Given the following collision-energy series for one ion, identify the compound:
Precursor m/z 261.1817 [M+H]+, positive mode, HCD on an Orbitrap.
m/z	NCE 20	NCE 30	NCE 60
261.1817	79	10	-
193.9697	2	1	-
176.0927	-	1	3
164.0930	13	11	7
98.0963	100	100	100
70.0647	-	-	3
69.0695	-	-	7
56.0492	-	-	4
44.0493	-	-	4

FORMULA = C13H20N6
SMILES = c12ncnc(N(C)CC3CCNCC3)c1cnn2C
